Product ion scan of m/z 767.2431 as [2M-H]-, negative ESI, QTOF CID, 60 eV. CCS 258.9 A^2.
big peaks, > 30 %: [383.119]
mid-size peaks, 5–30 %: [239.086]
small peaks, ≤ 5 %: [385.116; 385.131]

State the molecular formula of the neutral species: C19H20N4O3S
Proposed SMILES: O=C(c1ccc2[nH]cnc2c1)N1CCC(NS(=O)(=O)c2ccccc2)CC1
